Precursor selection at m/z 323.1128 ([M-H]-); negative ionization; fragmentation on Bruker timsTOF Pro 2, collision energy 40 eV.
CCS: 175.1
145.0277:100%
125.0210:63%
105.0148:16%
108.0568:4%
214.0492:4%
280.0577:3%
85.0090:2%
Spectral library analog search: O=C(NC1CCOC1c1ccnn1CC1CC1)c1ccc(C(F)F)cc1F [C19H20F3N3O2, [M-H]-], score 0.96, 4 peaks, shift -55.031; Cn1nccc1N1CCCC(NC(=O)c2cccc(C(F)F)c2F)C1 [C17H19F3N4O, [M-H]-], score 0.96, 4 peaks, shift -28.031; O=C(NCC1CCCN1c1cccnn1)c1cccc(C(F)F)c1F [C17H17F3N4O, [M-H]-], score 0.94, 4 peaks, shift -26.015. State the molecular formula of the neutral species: C15H15F3N4O. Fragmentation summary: 214.0492 C10H7F3NO-, 145.0277 C7H4F3-, 125.0210 C7H3F2-, 108.0568 C5H6N3-, 105.0148 C7H2F-. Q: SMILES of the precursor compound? CC(NC(=O)c1ccc(C(F)F)c(F)c1)c1nnc2n1CCC2.
